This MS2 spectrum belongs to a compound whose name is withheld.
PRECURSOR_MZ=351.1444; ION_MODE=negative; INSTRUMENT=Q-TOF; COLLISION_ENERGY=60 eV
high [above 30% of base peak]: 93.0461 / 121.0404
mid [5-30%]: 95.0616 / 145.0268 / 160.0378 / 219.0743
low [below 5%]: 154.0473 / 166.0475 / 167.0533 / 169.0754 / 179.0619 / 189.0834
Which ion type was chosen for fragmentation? [M-H]-
Formula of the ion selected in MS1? C17H18F3N4O-
Loss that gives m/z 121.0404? C11H13F3N2
Based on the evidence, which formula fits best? C17H19F3N4O
Hydrogen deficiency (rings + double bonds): 9
Structure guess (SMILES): N1(c2ccc(C(F)(F)F)cc2)CCN(C(=O)Cc2cc(C)[nH]n2)CC1
